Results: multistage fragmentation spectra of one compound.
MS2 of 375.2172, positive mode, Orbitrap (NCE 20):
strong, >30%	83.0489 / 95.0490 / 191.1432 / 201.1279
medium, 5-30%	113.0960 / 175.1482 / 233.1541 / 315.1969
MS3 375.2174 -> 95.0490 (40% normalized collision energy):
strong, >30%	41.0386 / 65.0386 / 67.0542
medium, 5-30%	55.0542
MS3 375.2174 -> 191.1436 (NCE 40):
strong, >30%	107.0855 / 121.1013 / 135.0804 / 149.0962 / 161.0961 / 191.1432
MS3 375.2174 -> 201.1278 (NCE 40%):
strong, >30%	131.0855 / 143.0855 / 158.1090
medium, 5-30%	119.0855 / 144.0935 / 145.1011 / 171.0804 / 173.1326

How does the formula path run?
C22H31O5+ -(C16H24O4)-> C6H7O+
C22H31O5+ -(C9H12O4)-> C13H19O+
C22H31O5+ -(C8H14O4)-> C14H17O+
1. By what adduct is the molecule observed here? [M+H-2H2O]+
2. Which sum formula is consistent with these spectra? C22H34O7
3. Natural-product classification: Terpenoids / Diterpenoids
4. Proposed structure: C=CC1(C)CC(=O)C2(O)C(C)(O1)C(OC(C)=O)C(O)C1C(C)(C)CCC(O)C12C
5. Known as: forskolin
6. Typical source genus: Plectranthus
